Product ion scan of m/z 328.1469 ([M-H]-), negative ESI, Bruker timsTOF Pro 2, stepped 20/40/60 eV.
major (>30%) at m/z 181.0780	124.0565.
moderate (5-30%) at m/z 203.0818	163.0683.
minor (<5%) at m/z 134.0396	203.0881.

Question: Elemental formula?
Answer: C18H20FN3O2
Question: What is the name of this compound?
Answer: N-(4-fluoro-2-methylphenyl)-2-({[(4-methylphenyl)methyl]carbamoyl}amino)acetamide
Question: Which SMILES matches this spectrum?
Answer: Cc1ccc(CNC(=O)NCC(=O)Nc2ccc(F)cc2C)cc1
